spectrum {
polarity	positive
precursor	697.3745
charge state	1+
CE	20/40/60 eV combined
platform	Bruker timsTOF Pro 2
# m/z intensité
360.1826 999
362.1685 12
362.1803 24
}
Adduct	[2M+Na]+
Formula	C18H28ClN3O
